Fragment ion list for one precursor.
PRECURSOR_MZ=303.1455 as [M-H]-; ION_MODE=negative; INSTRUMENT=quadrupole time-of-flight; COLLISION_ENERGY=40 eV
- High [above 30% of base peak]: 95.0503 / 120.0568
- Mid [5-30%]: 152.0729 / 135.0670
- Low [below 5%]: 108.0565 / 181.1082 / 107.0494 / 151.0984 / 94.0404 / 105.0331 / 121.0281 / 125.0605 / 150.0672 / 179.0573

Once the [M-H]- adduct is accounted for, M = 303.1455 + 1.0073 = 304.1528 Da.
We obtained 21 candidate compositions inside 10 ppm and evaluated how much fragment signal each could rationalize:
C10H21ClN8O +0.3 ppm, 100%
C9H21N8O2P +0.9 ppm, 100%
C15H20N4O3 -2.5 ppm, 100%
C12H21FN4O4 -6.3 ppm, 99%
Candidate C15H20N4O3 preferred (-2.5 ppm, RDBE 8); candidates such as C10H21ClN8O achieve the same coverage only with more heteroatom kinds.
My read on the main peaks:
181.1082 C8H13N4O-, loss of C7H6O2
152.0729 C8H10NO2-, loss of C7H9N3O
135.0670 C6H7N4-, loss of C9H12O3
120.0568 C6H6N3-, loss of C9H13NO3
108.0565 C5H6N3-, loss of C10H13NO3
95.0503 C6H7O-, loss of C9H12N4O2
Parts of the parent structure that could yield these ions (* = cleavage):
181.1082 *N(C)CC1OCCC1c1ncn[nH]1
152.0729 *N(C)C(=O)c1cc(C)c(C)o1
108.0565 *CCC(*)c1ncn[nH]1
95.0503 *c1cc(C)c(C)o1
Hence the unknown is Cc1cc(C(=O)N(C)CC2OCCC2c2ncn[nH]2)oc1C, corresponding to C15H20N4O3.
